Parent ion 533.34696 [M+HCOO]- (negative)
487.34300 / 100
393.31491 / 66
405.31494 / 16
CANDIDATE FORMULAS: C25H48F4O4 (-0.2 ppm), C17H46FN10O3P (+2.4 ppm), C30H48O5 (-2.9 ppm), C21H42F2N10O (-4.8 ppm); 27 CHNOPSFCl formulas within 5 ppm
FORMULA: C30H48O5
PRECURSOR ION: C31H49O7-
FRAGMENTS: 487.34300 C30H47O5-, 405.31494 C29H41O-, 393.31491 C28H41O-
CLASS: Prenol lipids
NP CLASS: Terpenoids / Triterpenoids
NAME: Caulophyllogenin
SMILES: CC1(C)CCC2(C(=O)O)C(O)CC3(C)C(=CCC4C5(C)CCC(O)C(C)(CO)C5CCC43C)C2C1
INSTRUMENT: Orbitrap ID-X
COLLISION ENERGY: merged NCE 20/30/60
